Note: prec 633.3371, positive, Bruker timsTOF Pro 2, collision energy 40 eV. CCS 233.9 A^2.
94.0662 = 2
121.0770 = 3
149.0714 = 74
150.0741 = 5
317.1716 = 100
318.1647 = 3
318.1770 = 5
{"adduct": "[2M+H]+", "formula": "C15H20N6O2", "smiles": "Cn1cc(C(=O)N2CCCC(c3nc(=O)[nH][nH]3)C2)c(C2CC2)n1", "name": "5-[1-(3-cyclopropyl-1-methyl-1H-pyrazole-4-carbonyl)piperidin-3-yl]-2,3-dihydro-1H-1,2,4-triazol-3-one"}
